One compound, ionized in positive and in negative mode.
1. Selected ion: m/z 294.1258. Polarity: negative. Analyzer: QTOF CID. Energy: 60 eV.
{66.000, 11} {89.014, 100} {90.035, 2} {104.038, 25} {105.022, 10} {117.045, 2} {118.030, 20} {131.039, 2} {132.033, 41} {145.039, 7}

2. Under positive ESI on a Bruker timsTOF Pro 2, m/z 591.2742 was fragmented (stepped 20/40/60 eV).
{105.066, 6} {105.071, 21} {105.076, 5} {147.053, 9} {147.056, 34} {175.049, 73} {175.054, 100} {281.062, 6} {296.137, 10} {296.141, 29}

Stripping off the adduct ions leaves 295.1331 from 294.1258 as [M-H]-, 295.1335 from 591.2742 as [2M+H]+.
Q: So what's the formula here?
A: C17H17N3O2
Q: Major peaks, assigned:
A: from the [M-H]- precursor, 132.033 C7H4N2O-; 118.030 C7H4NO-; 105.022 C6H3NO-; 104.038 C6H4N2-; 89.014 C5HN2-
Q: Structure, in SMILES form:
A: Cc1cccc(CNC(=O)Cn2ccc(C)c(C#N)c2=O)c1
Q: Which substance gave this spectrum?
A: 2-(3-cyano-4-methyl-2-oxo-1,2-dihydropyridin-1-yl)-N-[(3-methylphenyl)methyl]acetamide
